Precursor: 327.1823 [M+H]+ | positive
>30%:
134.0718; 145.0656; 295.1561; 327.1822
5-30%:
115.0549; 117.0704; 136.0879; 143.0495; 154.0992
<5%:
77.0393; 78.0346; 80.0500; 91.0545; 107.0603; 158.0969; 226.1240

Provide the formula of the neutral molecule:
C18H22N4O2
Molecular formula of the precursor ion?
C18H23N4O2+
Which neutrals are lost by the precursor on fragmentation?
CH4O (methanol) to 295.1561
Calculate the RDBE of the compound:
10
Annotated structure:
COCc1nc2n(n1)CC(NC(=O)c1cccc3c1CCC3)CC2
Instrument:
Bruker timsTOF Pro 2
Energy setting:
20/40/60 eV combined
Collision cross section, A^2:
182.7
